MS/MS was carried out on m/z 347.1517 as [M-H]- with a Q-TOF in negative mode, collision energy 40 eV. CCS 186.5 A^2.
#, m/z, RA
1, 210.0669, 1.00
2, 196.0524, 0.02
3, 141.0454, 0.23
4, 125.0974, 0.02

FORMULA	C20H20N4O2
FRAGMENTS	210.0669 C12H8N3O-; 141.0454 C9H5N2-
SMILES	O=C1c2cnn(-c3ccccc3)c2CN1CC(=O)N1C2C=CCC1CC2
